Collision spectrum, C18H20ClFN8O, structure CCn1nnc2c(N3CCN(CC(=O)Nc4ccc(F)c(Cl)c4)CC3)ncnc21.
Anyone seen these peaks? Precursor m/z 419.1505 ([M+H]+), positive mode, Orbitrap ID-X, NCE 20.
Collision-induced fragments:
mass_to_charge = np.array([191.104, 217.120, 220.130, 246.146, 255.070, 274.141, 419.150])
I = np.array([54, 4, 20, 54, 3, 2, 100])
ion = ["C8H11N6+", "C10H13N6+", "C9H14N7+", "C11H16N7+", "C12H13ClFN2O+", "C12H16N7O+", "C18H21ClFN8O+"]
